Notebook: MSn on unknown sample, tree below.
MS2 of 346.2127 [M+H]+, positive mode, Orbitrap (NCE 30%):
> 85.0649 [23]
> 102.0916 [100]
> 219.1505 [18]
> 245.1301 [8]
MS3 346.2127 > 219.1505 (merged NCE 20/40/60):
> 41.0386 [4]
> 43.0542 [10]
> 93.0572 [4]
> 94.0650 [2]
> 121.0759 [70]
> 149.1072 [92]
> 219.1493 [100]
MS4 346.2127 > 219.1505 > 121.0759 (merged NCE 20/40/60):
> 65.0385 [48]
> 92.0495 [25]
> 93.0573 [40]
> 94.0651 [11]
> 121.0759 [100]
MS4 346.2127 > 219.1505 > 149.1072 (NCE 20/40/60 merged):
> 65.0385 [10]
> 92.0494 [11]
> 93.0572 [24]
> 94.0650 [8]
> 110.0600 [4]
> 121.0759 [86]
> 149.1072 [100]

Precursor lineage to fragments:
C19H28N3O3+ -(C6H9NO2)-> C13H19N2O+ -(C6H10O)-> C7H9N2+
C19H28N3O3+ -(C6H9NO2)-> C13H19N2O+ -(C4H6O)-> C9H13N2+
FORMULA: C19H27N3O3
SMILES: CC(C)C(=O)N1CCCc2ccc(NC(=O)NCC3CCCO3)cc21
